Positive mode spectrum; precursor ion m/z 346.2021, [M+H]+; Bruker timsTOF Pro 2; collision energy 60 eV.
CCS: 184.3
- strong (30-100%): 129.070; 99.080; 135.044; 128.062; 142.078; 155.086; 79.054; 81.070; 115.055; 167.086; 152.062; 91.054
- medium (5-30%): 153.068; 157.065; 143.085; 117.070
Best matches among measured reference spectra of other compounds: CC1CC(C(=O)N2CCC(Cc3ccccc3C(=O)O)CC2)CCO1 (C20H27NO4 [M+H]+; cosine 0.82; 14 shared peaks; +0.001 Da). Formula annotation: C20H27NO4. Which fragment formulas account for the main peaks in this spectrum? 135.044 C8H7O2+, 129.070 C10H9+, 99.080 C6H11O+. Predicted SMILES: CC1(C(=O)N2CCC(Cc3ccccc3C(=O)O)CC2)CCCOC1.
